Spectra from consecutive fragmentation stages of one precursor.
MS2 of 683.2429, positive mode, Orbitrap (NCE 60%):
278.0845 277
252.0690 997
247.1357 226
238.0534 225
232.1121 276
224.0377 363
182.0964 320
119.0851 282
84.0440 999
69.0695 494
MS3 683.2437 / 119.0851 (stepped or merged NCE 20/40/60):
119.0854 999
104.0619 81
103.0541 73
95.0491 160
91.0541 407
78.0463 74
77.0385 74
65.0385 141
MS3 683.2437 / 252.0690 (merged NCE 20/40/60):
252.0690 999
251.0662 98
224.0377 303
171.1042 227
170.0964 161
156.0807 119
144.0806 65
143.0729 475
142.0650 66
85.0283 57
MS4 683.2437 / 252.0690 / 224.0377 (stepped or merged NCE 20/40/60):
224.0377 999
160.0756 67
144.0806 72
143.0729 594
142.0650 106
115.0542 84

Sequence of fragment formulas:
C35H43N2O8S2+, minus C26H32N2O8S2 gives C9H11+
C35H43N2O8S2+, minus C23H29NO5S gives C12H14NO3S+, minus C2H4 gives C10H10NO3S+
Identify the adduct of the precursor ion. [M+H]+. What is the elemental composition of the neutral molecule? C35H42N2O8S2. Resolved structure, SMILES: CCN1C(=CC=CC=CC=CC2=[N+](CCCCCC(=O)O)c3ccc(S(=O)(=O)O)cc3C2(C)C)C(C)(C)c2cc(S(=O)(=O)[O-])ccc21.
